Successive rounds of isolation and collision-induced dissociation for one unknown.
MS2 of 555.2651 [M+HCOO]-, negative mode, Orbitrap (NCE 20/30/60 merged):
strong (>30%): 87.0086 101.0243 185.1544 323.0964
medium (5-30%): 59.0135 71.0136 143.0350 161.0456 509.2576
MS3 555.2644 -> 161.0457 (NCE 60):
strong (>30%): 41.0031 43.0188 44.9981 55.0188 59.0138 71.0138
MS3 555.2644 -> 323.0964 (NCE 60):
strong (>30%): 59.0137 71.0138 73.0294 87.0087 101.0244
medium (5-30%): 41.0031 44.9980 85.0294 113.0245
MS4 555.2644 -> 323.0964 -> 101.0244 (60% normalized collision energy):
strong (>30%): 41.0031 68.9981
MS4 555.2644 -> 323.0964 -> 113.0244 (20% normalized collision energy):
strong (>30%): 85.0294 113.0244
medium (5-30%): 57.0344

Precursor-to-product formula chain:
C24H43O14- -(C18H34O9)-> C6H9O5-
C24H43O14- -(C12H24O4)-> C12H19O10- -(C8H14O7)-> C4H5O3-
C24H43O14- -(C12H24O4)-> C12H19O10- -(C7H14O7)-> C5H5O3-
formula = C23H42O12
smiles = CC(C)CCCCCCCC(=O)OCC1OC(OC2OC(CO)C(O)C(O)C2O)C(O)C(O)C1O
